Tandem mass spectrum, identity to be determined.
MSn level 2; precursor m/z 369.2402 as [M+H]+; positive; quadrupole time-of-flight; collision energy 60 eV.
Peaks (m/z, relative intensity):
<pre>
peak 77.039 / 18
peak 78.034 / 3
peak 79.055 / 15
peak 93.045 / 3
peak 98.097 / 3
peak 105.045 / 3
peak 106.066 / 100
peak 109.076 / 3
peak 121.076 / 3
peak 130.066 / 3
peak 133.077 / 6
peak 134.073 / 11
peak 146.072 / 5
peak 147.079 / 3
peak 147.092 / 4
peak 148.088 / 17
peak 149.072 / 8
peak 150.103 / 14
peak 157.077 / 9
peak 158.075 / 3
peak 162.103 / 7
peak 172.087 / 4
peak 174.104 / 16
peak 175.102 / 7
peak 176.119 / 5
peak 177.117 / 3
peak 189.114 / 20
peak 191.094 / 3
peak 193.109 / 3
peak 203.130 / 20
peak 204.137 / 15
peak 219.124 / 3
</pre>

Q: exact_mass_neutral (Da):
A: 368.2325
Q: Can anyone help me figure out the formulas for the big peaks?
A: 203.130 C11H15N4+; 189.114 C10H13N4+; 106.066 C7H8N+
Q: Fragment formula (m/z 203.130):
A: C11H15N4+
Q: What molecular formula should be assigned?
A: C20H28N6O
Q: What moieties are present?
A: amide; tertiary amine; aniline nitrogen; pyridine; pyrrolidine; pyrimidine
Q: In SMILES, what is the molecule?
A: Cc1ccncc1CNC(=O)c1nc(C)c(C)c(N2CCC(N(C)C)C2)n1
